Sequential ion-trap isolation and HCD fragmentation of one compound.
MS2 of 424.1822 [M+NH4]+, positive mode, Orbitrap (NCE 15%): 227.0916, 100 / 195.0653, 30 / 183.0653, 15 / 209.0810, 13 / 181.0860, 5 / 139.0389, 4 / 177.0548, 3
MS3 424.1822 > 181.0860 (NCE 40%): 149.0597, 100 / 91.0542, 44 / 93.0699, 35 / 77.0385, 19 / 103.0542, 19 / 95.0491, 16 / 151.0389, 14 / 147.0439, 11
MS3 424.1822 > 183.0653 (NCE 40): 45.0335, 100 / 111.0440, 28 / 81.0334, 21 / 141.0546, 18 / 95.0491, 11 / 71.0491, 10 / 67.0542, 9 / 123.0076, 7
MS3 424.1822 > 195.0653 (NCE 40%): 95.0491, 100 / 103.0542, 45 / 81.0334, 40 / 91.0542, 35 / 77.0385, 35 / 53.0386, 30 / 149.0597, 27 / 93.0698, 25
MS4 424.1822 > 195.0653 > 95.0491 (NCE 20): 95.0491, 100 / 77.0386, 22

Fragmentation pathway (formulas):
C17H30NO11+ -(C7H17NO8)-> C10H13O3+
C17H30NO11+ -(C8H19NO7)-> C9H11O4+
C17H30NO11+ -(C7H19NO7)-> C10H11O4+ -(C4H4O3)-> C6H7O+
formula	C17H26O11
smiles	COC(=O)C1=COC(OC2OC(CO)C(O)C(O)C2O)C2C(C)OC(O)CC12
name	Morroniside
